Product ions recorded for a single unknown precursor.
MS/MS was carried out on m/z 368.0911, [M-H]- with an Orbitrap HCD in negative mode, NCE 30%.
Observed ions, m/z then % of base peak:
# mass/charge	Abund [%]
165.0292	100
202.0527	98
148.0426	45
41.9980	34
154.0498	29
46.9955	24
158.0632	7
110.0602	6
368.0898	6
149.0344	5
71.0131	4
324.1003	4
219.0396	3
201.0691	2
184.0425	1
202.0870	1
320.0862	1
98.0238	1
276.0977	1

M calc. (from [M-H]-): 368.0911 + 1.0073 = 369.0984 Da
Formula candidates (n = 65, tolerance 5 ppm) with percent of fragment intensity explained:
C11H23F3NO5PS -0.8 ppm, 100%
C13H21F2N3O3S2 -2.3 ppm, 100%
C15H19N3O6S -2.9 ppm, 100%
Coverage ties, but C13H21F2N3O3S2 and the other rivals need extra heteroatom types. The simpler C15H19N3O6S is right (-2.9 ppm; RDBE 8).
Major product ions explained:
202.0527 C8H12NO3S-, loss of C7H6N2O3
165.0292 C7H5N2O3-, loss of C8H13NO3S
158.0632 C7H12NOS-, loss of C8H6N2O5
154.0498 C7H8NO3-, loss of C8H10N2O3S
149.0344 C7H5N2O2-, loss of C8H13NO4S
148.0426 C5H10NO2S-, loss of C10H8N2O4
110.0602 C6H8NO-, loss of C9H10N2O5S
46.9955 CH3S-, loss of C14H15N3O6
41.9980 CNO-, loss of C14H18N2O5S; cyanate
Annotation: C(CSC)C(NC(=O)CCNC(=O)c1ccc([N+](=O)[O-])cc1)C(=O)O, C15H19N3O6S
